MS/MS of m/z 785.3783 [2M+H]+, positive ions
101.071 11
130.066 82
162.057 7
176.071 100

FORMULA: C22H24N4O3
SMILES: CCN(Cc1ccc2[nH]ccc2c1)C(=O)NC(C)c1ccc2c(c1)NC(=O)CO2
INSTRUMENT: Bruker timsTOF Pro 2
COLLISION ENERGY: 60 eV
CCS: 258.7
